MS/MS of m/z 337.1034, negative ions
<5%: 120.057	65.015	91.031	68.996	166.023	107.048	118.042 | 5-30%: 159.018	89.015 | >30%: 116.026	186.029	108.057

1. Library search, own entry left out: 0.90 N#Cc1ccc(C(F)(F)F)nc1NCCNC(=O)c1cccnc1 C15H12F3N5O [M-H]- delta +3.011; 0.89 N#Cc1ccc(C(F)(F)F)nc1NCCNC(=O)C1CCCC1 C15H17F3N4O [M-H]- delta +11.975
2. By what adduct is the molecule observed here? [M-H]-
3. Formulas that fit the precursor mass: C14H13F3N6O (+1.1 ppm), C19H18N2O2S (+5.3 ppm), C15H22Cl2F2N2 (-6.3 ppm); 81 CHNOPSFCl formulas within 10 ppm
4. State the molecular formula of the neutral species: C14H13F3N6O
5. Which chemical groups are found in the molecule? nitrile; pyridine; trifluoromethyl
6. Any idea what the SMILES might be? N#Cc1ccc(C(F)(F)F)nc1NCC1CCOC1c1ncn[nH]1
7. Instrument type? Bruker timsTOF Pro 2
8. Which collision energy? 60 eV
9. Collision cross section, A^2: 169.3
